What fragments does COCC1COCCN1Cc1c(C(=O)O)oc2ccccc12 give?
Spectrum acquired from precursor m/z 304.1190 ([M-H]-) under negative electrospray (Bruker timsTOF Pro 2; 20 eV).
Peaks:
Peak m/z;abundance (%)
117.0334;2
117.0429;2
119.0518;3
147.0451;100
184.0793;2
198.0928;44
210.0918;10
228.1022;17
260.1294;30
CCS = 172.5
